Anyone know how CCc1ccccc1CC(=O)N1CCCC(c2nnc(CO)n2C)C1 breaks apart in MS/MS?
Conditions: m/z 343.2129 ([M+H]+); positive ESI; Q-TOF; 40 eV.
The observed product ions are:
- major (>30%): 119.086 [C9H11+], 168.114 [C8H14N3O+], 197.140 [C9H17N4O+]
- moderate (5-30%): 91.054 [C7H7+], 128.082 [C5H10N3O+], 140.083 [C6H10N3O+], 166.097 [C8H12N3O+], 180.113 [C9H14N3O+]
- minor (<5%): 70.065 [C4H8N+], 117.070 [C9H9+], 136.088 [C7H10N3+], 151.123, 325.202 [C19H25N4O+], 343.213 [C19H27N4O2+]
CCS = 182.4
